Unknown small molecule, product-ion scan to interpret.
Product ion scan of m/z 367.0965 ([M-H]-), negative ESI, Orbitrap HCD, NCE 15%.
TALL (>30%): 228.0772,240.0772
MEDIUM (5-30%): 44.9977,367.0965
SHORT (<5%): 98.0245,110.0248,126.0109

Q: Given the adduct [M-H]-, what is the neutral mass? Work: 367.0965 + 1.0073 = 368.1038 Da.
Formula: C19H17ClN4O2, -0.6 ppm, RDBE 13 (one of 68 candidates at 5 ppm).
Proposed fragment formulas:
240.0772 C13H10N3O2-, loss of C6H6ClN
228.0772 C12H10N3O2-, loss of C7H6ClN
98.0245 C4H4NO2-, loss of C15H12ClN3
Pieces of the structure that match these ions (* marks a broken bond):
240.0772 *CC(CC(*)=O)C(=O)NCc1nc2ccccc2[nH]1
228.0772 *C(=O)CC(*)C(=O)NCc1nc2ccccc2[nH]1
It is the C19H17ClN4O2 compound drawn as C1C(C(=O)NCc2nc3ccccc3[nH]2)CC(=O)N1c1ccc(Cl)cc1.
